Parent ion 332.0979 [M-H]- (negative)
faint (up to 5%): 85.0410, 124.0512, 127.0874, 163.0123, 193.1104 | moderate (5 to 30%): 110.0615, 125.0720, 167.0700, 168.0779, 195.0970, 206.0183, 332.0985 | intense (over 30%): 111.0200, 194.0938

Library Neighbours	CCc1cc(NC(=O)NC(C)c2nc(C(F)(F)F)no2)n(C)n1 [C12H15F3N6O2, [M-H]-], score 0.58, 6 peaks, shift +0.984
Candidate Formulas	C12H14F3N5O3 (+0.9 ppm), C16H17FN3O2P (+2.8 ppm), C9H16ClN9O3 (-3.9 ppm), C8H21FN5O4PS (+4.8 ppm); 66 CHNOPSFCl formulas within 10 ppm
Formula	C12H14F3N5O3
Fragments	206.0183 C6H3F3N3O2-, 194.0938 C9H12N3O2-, 168.0779 C7H10N3O2-, 163.0123 C5H2F3N2O-, 127.0874 C6H11N2O-, 125.0720 C6H9N2O-, 111.0200 C4H3N2O2-, 110.0615 C6H8NO-
Smiles	CC(C)c1cc(NC(=O)NC(C)c2nc(C(F)(F)F)no2)no1
Instrument	Bruker timsTOF Pro 2
Collision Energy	20 eV
Ccs	177.2
